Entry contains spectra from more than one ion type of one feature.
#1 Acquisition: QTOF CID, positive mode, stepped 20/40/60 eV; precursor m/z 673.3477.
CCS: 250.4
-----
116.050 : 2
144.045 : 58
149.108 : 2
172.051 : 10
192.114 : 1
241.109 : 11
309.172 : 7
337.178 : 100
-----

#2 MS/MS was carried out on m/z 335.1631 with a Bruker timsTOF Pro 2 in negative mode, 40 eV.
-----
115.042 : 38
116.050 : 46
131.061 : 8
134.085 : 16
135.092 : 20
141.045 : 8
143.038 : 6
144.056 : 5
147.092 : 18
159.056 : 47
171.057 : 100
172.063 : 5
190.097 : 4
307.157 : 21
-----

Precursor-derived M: 336.1702 from 673.3477 as [2M+H]+; 336.1704 from 335.1631 as [M-H]-.
Write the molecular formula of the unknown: C18H20N6O
Major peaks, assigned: from the [M-H]- precursor, 159.056 C9H7N2O-; 147.092 C9H11N2-; 135.092 C8H11N2-; 116.050 C8H6N-; 115.042 C8H5N-
Report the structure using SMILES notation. Cc1n[nH]c(C)c1C1CCCN1C(=O)c1ccc(-n2ccnn2)cc1
